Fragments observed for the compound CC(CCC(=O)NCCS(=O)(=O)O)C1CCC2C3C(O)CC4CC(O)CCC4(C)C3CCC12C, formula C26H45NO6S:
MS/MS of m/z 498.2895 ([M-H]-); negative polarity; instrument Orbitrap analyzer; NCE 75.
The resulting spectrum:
498.288 487 C26H44NO6S-
124.007 349 C2H6NO3S-
106.980 396 C2H3O3S-
94.980 25 CH3O3S-
80.965 302 HO3S-
79.957 999 O3S-
